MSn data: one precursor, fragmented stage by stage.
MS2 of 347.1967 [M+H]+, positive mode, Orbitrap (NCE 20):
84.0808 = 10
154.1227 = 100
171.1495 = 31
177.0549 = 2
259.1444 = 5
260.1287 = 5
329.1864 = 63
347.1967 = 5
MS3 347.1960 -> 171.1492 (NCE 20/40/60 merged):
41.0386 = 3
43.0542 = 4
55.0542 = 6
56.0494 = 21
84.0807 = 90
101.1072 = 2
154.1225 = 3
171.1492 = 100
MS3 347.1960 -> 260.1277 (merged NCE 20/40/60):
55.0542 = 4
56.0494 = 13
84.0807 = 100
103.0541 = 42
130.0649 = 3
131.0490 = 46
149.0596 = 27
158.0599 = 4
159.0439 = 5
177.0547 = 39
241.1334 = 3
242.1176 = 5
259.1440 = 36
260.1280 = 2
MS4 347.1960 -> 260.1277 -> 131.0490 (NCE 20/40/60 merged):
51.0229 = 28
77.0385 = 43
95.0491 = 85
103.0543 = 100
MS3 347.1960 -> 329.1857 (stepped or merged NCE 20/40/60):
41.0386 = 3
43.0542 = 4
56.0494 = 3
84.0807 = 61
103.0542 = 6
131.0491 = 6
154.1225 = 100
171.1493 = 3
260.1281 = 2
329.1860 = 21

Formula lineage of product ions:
C19H27N2O4+ -(C10H8O3)-> C9H19N2O+
C19H27N2O4+ -(C4H9NO)-> C15H18NO3+ -(C6H11NO2)-> C9H7O+
C19H27N2O4+ -(H2O)-> C19H25N2O3+
{"formula": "C19H26N2O4", "smiles": "C1CCN(C(=O)CCc2ccccc2C(=O)O)CC1NC(=O)C(C)C"}
